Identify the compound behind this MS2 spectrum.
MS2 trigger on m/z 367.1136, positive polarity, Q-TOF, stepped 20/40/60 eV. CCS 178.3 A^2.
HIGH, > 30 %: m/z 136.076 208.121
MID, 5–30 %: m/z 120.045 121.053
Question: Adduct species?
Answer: [M+H]+
Question: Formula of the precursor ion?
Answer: C17H20FN2O4S+
Question: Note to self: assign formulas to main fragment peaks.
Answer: 136.076 C8H10NO+, 121.053 C7H7NO+, 120.045 C7H6NO+
Question: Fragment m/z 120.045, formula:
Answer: C7H6NO+
Question: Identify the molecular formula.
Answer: C17H19FN2O4S
Question: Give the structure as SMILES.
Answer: CCNC(=O)CN(c1ccccc1OC)S(=O)(=O)c1ccc(F)cc1
